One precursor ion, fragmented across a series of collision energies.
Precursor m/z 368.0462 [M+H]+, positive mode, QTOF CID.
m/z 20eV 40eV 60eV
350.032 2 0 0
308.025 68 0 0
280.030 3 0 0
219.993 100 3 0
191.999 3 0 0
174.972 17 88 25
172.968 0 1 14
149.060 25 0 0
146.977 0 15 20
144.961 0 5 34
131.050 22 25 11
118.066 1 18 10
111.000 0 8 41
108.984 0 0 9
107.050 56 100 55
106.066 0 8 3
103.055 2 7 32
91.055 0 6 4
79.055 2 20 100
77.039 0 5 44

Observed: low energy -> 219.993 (C8H8Cl2NO2+) base peak; high energy -> 79.055 (C6H7+) base peak.
Which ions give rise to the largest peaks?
308.025 C15H12Cl2NO2+, 219.993 C8H8Cl2NO2+, 174.972 C7H5Cl2O+, 149.060 C9H9O2+, 146.977 C6H5Cl2+, 144.961 C6H3Cl2+, 131.050 C9H7O+, 118.066 C8H8N+
Top-ranked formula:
C17H15Cl2NO4
Elucidated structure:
O=C(O)CC(NC(=O)COc1ccc(Cl)cc1Cl)c1ccccc1
